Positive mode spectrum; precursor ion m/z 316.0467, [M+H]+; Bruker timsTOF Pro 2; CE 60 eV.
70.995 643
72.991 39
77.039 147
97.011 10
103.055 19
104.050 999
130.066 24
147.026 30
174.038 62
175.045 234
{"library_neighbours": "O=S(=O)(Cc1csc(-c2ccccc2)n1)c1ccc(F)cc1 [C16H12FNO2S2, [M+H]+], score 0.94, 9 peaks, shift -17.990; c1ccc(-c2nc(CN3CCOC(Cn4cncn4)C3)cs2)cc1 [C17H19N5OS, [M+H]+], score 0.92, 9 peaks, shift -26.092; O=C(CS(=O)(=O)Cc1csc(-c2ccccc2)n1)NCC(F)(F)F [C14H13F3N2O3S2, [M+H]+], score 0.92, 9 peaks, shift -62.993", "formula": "C16H13NO2S2", "diagnostic_ions": "77.039 = phenyl", "rdbe": "11", "groups": "sulfone, benzene ring, thiazole", "smiles": "O=S(=O)(Cc1csc(-c2ccccc2)n1)c1ccccc1"}
